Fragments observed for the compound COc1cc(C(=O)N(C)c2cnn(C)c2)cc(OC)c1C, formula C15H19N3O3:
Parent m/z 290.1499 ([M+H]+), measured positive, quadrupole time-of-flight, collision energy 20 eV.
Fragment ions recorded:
Mass INTENSITY
110.072 21
138.067 35
151.076 4
179.071 97
290.151 100
